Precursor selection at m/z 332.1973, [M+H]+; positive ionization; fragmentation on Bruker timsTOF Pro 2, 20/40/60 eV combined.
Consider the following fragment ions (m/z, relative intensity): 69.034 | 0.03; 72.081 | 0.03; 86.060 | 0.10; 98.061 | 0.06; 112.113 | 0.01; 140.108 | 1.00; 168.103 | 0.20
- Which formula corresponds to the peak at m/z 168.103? C9H14NO2+
- Best-fit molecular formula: C18H25N3O3
- Total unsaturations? 8
- Best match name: 4-{[N,3-dimethyl-2-(2-oxopyrrolidin-1-yl)butanamido]methyl}benzamide
- What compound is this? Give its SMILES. CC(C)C(C(=O)N(C)Cc1ccc(C(N)=O)cc1)N1CCCC1=O
